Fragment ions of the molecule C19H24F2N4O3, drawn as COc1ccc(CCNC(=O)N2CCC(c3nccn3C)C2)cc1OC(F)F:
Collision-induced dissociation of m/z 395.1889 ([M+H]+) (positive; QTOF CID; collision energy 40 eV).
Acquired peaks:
strong (>30%): 178.098
medium (5-30%): 123.092 133.077 135.092 152.119 355.177
weak (<5%): 83.061 95.061 120.069 122.084
